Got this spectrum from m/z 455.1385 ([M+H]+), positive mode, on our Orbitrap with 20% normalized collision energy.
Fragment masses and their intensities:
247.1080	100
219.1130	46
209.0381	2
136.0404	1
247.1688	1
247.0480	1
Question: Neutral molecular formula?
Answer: C22H22N4O5S
Question: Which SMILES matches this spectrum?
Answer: Cn1ccc(C(=O)N2CCCCC2C(=O)Nc2nc3cc4c(cc3s2)OCCO4)cc1=O
